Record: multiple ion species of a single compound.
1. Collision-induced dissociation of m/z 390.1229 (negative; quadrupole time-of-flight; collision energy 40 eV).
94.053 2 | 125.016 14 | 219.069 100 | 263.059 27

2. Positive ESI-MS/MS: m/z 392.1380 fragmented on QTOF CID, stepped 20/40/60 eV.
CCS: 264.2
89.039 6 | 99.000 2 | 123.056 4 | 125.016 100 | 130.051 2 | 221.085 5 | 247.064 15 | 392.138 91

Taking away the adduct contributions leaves 391.1302 from 390.1229 as [M-H]-, 391.1307 from 392.1380 as [M+H]+.
Give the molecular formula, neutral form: C19H22ClN3O4
Main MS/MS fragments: from the [M+H]+ precursor, 247.064 C13H12ClN2O+; 221.085 C12H14ClN2+; 125.016 C7H6Cl+; 123.056 C6H7N2O+; 89.039 C7H5+
Best-matching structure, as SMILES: C(C(=O)O)C1CN(C(=O)c2c(C)nn(Cc3ccccc3Cl)c2C)CCO1
